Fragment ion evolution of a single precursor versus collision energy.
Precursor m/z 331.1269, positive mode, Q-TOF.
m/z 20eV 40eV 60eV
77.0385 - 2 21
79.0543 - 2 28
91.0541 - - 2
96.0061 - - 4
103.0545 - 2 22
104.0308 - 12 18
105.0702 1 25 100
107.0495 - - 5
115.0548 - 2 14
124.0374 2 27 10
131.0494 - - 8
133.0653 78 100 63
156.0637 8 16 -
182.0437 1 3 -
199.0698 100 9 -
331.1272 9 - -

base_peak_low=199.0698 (C6H10F3N2O2+); base_peak_high=105.0702 (C8H9+)
Question: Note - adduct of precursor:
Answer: [M+H]+
Question: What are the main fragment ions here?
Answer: 199.0698 C6H10F3N2O2+, 156.0637 C5H9F3NO+, 133.0653 C9H9O+, 124.0374 C4H5F3N+, 115.0548 C9H7+, 105.0702 C8H9+, 104.0308 C4H4F2N+, 103.0545 C8H7+
Question: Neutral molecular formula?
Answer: C15H17F3N2O3
Question: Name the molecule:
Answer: N-(4-hydroxy-2,3-dihydro-1H-inden-1-yl)-3-methoxy-3-(trifluoromethyl)azetidine-1-carboxamide
Question: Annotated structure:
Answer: c1ccc2c(c1O)CCC2NC(=O)N1CC(OC)(C(F)(F)F)C1
